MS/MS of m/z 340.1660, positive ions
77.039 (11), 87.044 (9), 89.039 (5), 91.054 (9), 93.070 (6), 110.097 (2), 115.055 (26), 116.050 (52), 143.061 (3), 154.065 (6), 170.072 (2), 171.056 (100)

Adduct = [M+H]+
Candidate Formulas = C19H21N3O3 (+1.3 ppm), C17H23F2N3S (+1.9 ppm), C14H22ClN7O (+3.8 ppm), C9H19F6N7 (-5.6 ppm), C10H26N7O2PS (-5.6 ppm); 45 CHNOPSFCl formulas within 10 ppm
Formula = C19H21N3O3
Rdbe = 11
Groups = ester, amide, methoxy, benzene ring, pyrazole
Smiles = c1ccccc1-c1cc(C(=O)NC2CC3CC2CC3C(=O)OC)n[nH]1
Name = rac-methyl (1R,2R,4R,5R)-5-(5-phenyl-1H-pyrazole-3-amido)bicyclo[2.2.1]heptane-2-carboxylate
Instrument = Bruker timsTOF Pro 2
Collision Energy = 60 eV
Ccs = 181.9
